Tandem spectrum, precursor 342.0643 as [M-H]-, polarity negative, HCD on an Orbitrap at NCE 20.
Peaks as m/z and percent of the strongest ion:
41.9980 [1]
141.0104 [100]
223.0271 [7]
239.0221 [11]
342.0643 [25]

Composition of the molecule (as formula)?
C17H14ClN3O3
Moieties:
amide; benzene ring; aryl chloride
Output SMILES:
Cc1cc(Cl)ccc1OCC(=O)Nc1nonc1-c1ccccc1
Compound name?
2-(4-chloro-2-methylphenoxy)-N-(4-phenyl-1,2,5-oxadiazol-3-yl)acetamide
